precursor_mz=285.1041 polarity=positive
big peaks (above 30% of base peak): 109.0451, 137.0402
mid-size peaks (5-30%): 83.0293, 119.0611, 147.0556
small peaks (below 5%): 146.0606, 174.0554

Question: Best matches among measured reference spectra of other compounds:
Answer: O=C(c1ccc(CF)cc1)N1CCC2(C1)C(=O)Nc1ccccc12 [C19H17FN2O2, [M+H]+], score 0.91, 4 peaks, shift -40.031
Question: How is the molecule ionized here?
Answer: [M+H]+
Question: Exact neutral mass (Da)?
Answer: 284.0961
Question: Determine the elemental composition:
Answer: C16H13FN2O2
Question: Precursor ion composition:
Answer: C16H14FN2O2+
Question: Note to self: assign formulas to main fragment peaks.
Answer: 147.0556 C8H7N2O+; 137.0402 C8H6FO+; 109.0451 C7H6F+
Question: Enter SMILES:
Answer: Cc1ccc(C(=O)Nc2ccc3c(c2)CC(=O)N3)cc1F
Question: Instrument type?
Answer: Bruker timsTOF Pro 2
Question: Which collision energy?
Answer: 40 eV
Question: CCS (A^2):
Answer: 169.2
